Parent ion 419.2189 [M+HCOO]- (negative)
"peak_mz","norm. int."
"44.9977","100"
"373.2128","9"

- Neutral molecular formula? C21H30N2O4
- What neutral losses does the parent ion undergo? CH2O2 (formic acid from the adduct) to 373.2128
- Report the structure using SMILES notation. COc1ccc(C(=O)N2CCCC2C(=O)NCC2CCOC2C(C)C)cc1
- Instrument: Orbitrap ID-X
- Energy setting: 15% (normalized)
